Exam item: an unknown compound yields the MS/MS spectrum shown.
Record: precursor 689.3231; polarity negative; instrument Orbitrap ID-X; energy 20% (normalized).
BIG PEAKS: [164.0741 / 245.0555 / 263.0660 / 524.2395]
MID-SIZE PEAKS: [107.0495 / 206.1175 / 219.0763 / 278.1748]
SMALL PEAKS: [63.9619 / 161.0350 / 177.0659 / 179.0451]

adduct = [M-H]-
formula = C34H50N4O9S
smiles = CCN(CC)CCS(=O)(=O)C1CCN2C(=O)c3coc(n3)CC(=O)CC(O)C=C(C)C=CCNC(=O)C=CC(C)C(C(C)C)OC(=O)C12
name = Dalfopristin
